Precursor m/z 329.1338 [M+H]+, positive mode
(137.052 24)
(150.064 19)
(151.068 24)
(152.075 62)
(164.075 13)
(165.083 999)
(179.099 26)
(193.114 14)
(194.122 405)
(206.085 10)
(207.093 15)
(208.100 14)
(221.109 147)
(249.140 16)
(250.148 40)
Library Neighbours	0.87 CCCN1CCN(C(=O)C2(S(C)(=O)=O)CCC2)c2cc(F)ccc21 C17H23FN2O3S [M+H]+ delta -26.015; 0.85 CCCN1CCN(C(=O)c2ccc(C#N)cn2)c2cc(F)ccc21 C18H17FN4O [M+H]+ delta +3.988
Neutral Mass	328.1257
Formula	C15H21FN2O3S
Groups	amide, sulfone, aniline nitrogen, benzene ring, aryl fluoride
Name	1-(7-fluoro-4-propyl-1,2,3,4-tetrahydroquinoxalin-1-yl)-2-methanesulfonylpropan-1-one
Smiles	CCCN1CCN(C(=O)C(C)S(C)(=O)=O)c2cc(F)ccc21
Instrument	Bruker timsTOF Pro 2
Collision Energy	40 eV
Ccs	169.0
